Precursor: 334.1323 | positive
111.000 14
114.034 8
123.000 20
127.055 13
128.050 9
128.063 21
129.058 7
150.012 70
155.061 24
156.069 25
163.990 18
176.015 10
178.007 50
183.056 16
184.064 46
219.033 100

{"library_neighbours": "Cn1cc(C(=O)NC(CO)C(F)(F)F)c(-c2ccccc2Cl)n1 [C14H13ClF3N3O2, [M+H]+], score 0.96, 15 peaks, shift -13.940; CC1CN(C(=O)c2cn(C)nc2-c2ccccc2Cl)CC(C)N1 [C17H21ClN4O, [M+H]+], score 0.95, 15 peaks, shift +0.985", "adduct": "[M+H]+", "candidate_formulas": "C17H20ClN3O2 (+1.9 ppm), C10H22F2N3O5P (-4.5 ppm), C13H16ClN9 (+9.9 ppm); 59 CHNOPSFCl formulas within 10 ppm", "formula": "C17H20ClN3O2", "precursor_ion": "C17H21ClN3O2+", "smiles": "COCC(NC(=O)c1cn(C)nc1-c1ccccc1Cl)C1CC1", "instrument": "Bruker timsTOF Pro 2", "collision_energy": "60 eV"}
